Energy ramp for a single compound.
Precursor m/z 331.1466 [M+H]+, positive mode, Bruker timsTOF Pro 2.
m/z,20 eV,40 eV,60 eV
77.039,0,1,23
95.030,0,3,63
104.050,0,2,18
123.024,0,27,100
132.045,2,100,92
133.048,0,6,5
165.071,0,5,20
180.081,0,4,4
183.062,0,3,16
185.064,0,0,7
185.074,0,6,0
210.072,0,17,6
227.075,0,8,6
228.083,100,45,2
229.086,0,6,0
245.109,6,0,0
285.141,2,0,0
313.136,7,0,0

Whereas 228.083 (C14H11FNO+) is the most intense fragment under gentle conditions, 123.024 (C7H4FO+) prevails under harsh ones.
1. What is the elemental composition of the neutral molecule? C18H19FN2O3
2. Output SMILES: c1c(F)cccc1C(=O)Nc1cccc(CNC(=O)C(C)(C)O)c1
